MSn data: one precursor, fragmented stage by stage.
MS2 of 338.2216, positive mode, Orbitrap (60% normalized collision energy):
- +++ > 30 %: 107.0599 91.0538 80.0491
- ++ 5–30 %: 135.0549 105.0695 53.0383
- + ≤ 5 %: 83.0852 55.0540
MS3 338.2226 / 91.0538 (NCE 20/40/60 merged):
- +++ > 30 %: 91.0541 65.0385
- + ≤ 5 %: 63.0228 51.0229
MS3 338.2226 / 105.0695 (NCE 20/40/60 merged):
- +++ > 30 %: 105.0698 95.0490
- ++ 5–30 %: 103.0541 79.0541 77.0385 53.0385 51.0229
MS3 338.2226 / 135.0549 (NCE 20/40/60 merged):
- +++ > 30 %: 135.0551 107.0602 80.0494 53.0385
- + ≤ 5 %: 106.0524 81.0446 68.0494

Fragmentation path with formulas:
C21H28N3O+, minus C14H21N3O gives C7H7+
C21H28N3O+, minus C13H19N3O gives C8H9+
C21H28N3O+, minus C14H21N gives C7H7N2O+
Which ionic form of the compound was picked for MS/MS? [M+H]+. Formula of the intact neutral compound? C21H27N3O. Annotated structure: O=C(NCC1(Cc2ccccc2)CCCCC1)C1CC1c1c[nH]cn1.
